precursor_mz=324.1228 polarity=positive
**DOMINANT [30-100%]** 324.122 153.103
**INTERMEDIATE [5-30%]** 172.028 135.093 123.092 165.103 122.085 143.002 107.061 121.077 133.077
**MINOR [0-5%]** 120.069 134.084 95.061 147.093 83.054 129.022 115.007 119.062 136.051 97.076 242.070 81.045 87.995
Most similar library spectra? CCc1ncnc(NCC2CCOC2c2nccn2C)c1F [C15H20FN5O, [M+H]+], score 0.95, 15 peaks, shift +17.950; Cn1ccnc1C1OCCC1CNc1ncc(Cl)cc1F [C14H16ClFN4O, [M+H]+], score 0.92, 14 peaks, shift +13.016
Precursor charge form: [M+H]+
Calc. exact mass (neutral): 323.1149
Empirical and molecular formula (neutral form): C14H18ClN5O2
Exercise: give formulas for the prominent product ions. 172.028 C6H7ClN3O+, 153.103 C8H13N2O+, 143.002 C5H4ClN2O+, 123.092 C7H11N2+, 122.085 C7H10N2+
Any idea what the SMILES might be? COc1ncc(Cl)c(NCC2CCOC2c2nccn2C)n1
Compound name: 5-chloro-2-methoxy-N-{[(2R,3S)-2-(1-methyl-1H-imidazol-2-yl)oxolan-3-yl]methyl}pyrimidin-4-amine
Instrument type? Bruker timsTOF Pro 2
Energy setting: 20/40/60 eV combined
CCS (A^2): 168.7
